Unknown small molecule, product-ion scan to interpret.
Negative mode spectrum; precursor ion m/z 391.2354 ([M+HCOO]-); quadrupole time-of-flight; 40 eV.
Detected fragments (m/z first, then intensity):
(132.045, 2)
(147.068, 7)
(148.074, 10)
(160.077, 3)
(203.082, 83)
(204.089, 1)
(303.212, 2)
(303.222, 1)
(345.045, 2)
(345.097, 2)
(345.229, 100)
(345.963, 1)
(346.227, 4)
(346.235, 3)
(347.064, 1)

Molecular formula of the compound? C19H30N4O2. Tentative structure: CC(=O)Nc1ccc(CCNC(=O)N2CCN(CC(C)C)CC2)cc1.
